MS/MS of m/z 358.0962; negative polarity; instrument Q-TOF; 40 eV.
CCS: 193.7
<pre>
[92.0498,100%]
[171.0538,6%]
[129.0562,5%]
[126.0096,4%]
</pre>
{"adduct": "[M-H]-", "candidate_formulas": "C10H19ClF5N3O3 (-0.1 ppm), C18H18ClN3O3 (-0.5 ppm), C15H18FNO8 (+5.1 ppm), C11H23ClN3O6P (+6.1 ppm); 90 CHNOPSFCl formulas within 10 ppm", "formula": "C18H18ClN3O3", "fragments": "92.0498 C6H6N-", "smiles": "C1(=O)C(N(C)Cc2ncccc2C(=O)O)CCN1c1ccccc1Cl"}
